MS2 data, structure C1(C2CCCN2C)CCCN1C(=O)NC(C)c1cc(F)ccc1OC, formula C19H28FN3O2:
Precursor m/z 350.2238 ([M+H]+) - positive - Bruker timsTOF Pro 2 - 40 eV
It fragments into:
m/e  Rel. Int.  Annotation
84.0811  0.030  C5H10N+
95.0854  0.024  C7H11+
96.0807  0.059  C6H10N+
103.0543  0.022  C8H7+
110.0967  0.060  C7H12N+
112.1122  0.050  C7H14N+
124.1124  1.000  C8H14N+
126.1273  0.066  C8H16N+
138.0475  0.071
138.1282  0.065  C9H16N+
153.0712  0.310  C9H10FO+
153.1395  0.023  C9H17N2+
155.1546  0.946  C9H19N2+
181.1338  0.105  C10H17N2O+
